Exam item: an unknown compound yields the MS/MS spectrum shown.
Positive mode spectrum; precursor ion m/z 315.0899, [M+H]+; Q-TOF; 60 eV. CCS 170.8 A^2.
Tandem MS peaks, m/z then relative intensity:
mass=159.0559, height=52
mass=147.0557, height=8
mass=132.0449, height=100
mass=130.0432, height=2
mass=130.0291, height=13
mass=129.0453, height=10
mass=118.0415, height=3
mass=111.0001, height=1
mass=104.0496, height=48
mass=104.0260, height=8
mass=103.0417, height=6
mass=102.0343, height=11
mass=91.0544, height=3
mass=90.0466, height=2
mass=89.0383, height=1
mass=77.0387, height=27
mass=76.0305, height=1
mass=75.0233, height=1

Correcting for [M+H]+, the parent compound comes out at 315.0899 - 1.0073 = 314.0826 Da.
Elemental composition C17H15ClN2O2 (+1.3 ppm, RDBE 11), picked from 63 formulas within 10 ppm.
Major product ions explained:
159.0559 C9H7N2O+, loss of C8H9ClO
147.0557 C8H7N2O+, loss of C9H9ClO
130.0291 C8H4NO+, loss of C9H12ClNO
129.0453 C8H5N2+, loss of C9H11ClO2
91.0544 C7H7+, loss of C10H9ClN2O2
77.0387 C6H5+, loss of C11H11ClN2O2; phenyl
For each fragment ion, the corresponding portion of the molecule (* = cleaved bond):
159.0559 *Cn1ncc2ccccc2c1=O
147.0557 *n1ncc2ccccc2c1=O
77.0387 *c1ccc(*)cc1
The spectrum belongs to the C17H15ClN2O2 compound O=c1c2ccccc2cnn1CCCOc1ccc(Cl)cc1.
